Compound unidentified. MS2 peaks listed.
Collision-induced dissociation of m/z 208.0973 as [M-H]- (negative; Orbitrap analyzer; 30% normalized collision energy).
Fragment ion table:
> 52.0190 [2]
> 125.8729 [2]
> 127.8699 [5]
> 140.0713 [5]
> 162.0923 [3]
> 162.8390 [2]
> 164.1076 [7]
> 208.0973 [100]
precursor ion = C11H14NO3-
fragments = 164.1076 C10H14NO-; 162.0923 C10H12NO-; 140.0713 C7H10NO2-
neutral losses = CO2 (carbon dioxide) to 164.1076, CH2O2 (formic acid (or H2O + CO)) to 162.0923
formula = C11H15NO3
groups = carboxylic acid, amide, piperidine, pyrrolidine
smiles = O=C(O)C1C2CCC(C2)N1C(=O)C1CC1
